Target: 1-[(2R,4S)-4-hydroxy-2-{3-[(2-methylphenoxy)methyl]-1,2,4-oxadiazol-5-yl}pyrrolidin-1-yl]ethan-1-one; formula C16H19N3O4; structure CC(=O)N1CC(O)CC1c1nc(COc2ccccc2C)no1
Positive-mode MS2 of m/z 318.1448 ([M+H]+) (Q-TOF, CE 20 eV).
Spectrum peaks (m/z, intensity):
large (above 30% of base peak): 86.061 [C4H8NO+]; 128.072 [C6H10NO2+]; 156.066
medium (5-30%): 146.060; 163.088 [C9H11N2O+]; 318.143
small (below 5%): 121.067 [C8H9O+]; 122.060; 134.062; 241.100 [C14H13N2O2+]
Collision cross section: 243.7
